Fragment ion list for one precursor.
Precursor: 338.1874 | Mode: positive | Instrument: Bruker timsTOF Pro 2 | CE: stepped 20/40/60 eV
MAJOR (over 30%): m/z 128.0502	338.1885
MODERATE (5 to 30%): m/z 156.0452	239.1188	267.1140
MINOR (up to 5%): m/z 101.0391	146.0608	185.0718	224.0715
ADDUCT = [M+H]+
PRECURSOR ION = C20H24N3O2+
FRAGMENTS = 267.1140 C16H15N2O2+; 239.1188 C15H15N2O+; 185.0718 C11H9N2O+; 156.0452 C10H6NO+; 128.0502 C9H6N+
FORMULA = C20H23N3O2
RDBE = 11
GROUPS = amide, benzene ring, pyridine, piperidine, pyrrolidine
SMILES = O=C(c1nccc2ccccc12)N1CCC(C(=O)N2CCCC2)CC1
NAME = 1-[4-(pyrrolidine-1-carbonyl)piperidine-1-carbonyl]isoquinoline
